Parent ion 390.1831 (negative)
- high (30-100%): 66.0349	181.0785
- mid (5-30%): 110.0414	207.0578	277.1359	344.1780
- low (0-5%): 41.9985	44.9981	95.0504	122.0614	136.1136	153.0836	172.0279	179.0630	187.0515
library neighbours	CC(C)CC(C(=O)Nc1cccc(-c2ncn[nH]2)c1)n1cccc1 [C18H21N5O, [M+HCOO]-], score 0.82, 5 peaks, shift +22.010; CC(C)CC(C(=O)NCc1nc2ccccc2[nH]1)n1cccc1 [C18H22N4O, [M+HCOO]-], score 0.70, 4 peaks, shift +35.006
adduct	[M+HCOO]-
neutral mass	345.1853
formula	C19H24FN3O2
fragments	277.1359 C15H18FN2O2-; 181.0785 C9H10FN2O-; 66.0349 C4H4N-
smiles	CC(C)CC(C(=O)Nc1ccc(F)c(C(=O)N(C)C)c1)n1cccc1
instrument	Orbitrap ID-X
collision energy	NCE 60
